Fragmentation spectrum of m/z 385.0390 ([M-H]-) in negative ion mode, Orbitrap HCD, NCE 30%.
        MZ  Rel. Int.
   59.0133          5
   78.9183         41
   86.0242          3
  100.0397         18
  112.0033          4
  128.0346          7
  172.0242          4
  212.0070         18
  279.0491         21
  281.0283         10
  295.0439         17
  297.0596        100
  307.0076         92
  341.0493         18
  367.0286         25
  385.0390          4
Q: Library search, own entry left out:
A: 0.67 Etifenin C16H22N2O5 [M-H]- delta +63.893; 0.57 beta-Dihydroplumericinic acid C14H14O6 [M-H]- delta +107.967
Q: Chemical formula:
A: C15H19BrN2O5
Q: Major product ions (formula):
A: 367.0286 C15H16BrN2O4-, 341.0493 C14H18BrN2O3-, 307.0076 C13H12BrN2O2-, 297.0596 C13H18BrN2O-, 279.0491 C13H16BrN2-, 212.0070 C9H11BrN-, 100.0397 C4H6NO2-, 78.9183 Br-
Q: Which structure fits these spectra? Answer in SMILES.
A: Cc1cc(C)c(NC(=O)CN(CC(=O)O)CC(=O)O)c(C)c1Br
Q: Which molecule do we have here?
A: Mebrofenin
